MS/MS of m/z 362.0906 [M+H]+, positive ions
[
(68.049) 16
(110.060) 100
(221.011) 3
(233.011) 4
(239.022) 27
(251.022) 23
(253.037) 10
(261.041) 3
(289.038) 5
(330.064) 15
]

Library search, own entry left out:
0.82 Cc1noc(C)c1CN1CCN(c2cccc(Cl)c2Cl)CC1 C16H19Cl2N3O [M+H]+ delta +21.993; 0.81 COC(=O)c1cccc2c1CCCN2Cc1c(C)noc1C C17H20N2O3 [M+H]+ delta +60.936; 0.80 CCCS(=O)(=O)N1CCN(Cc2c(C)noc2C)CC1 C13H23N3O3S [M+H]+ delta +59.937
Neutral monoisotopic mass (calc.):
361.0829
Top-ranked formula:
C17H16ClN3O4
Putative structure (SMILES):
COC(=O)c1c(NCc2c(C)noc2C)c2cccc(Cl)c2[nH]c1=O
MS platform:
Orbitrap ID-X
Collision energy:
30% (normalized)
